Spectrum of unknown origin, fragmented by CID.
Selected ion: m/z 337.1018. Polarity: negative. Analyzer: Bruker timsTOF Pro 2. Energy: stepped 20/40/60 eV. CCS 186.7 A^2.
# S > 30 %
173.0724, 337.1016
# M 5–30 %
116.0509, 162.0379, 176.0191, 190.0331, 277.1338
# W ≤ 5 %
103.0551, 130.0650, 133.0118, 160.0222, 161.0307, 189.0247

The [M-H]- assignment implies a neutral mass of 337.1018 + 1.0073 = 338.1091 Da.
Even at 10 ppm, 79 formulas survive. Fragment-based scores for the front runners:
C10H20FN6O2PS +0.2 ppm, 100%
C19H18N2O2S +0.5 ppm, 100%
C9H16F2N8O2S +1.7 ppm, 100%
C16H19FN2O3S -2.9 ppm, 100%
C14H18F4N2OS +4.4 ppm, 95%
Rather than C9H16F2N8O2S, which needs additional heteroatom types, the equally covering C19H18N2O2S is selected (+0.5 ppm, RDBE 12).
Here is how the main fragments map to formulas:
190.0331 C10H8NOS-, loss of C9H9NO
189.0247 C10H7NOS-, loss of C9H10NO
176.0191 C9H6NOS-, loss of C10H11NO
162.0379 C9H8NS-, loss of C10H9NO2
116.0509 C8H6N-, loss of C11H11NO2S
Substructures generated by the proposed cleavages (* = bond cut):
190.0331 *Cn1cc(-c2ccccc2)sc1=O
189.0247 *Cn1cc(-c2ccccc2)sc1=O
176.0191 *n1cc(-c2ccccc2)sc1=O
Everything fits N-[(2-methylphenyl)methyl]-2-(2-oxo-5-phenyl-2,3-dihydro-1,3-thiazol-3-yl)acetamide, C19H18N2O2S, SMILES Cc1ccccc1CNC(=O)Cn1cc(-c2ccccc2)sc1=O.
